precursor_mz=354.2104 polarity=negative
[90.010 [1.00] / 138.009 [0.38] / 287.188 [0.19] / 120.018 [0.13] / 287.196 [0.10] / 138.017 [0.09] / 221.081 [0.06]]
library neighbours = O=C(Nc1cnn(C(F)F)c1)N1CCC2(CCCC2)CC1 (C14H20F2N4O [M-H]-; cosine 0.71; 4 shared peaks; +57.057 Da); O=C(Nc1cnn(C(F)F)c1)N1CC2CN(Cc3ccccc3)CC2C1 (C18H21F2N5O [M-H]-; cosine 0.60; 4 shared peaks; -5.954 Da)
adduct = [M-H]-
candidate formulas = C17H27F2N5O (-1.9 ppm), C15H35ClN3O2P (+6.0 ppm), C16H32ClF2N3O (-7.1 ppm), C13H31FN5O3P (+7.9 ppm), C11H30ClN9O2 (-9.6 ppm); 30 CHNOPSFCl formulas within 10 ppm
formula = C17H27F2N5O
smiles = CC1CCN(CC2CCCN(C(=O)Nc3cnn(C(F)F)c3)C2)CC1
name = N-[1-(difluoromethyl)-1H-pyrazol-4-yl]-3-[(4-methylpiperidin-1-yl)methyl]piperidine-1-carboxamide
instrument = Bruker timsTOF Pro 2
collision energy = 60 eV
ccs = 190.9
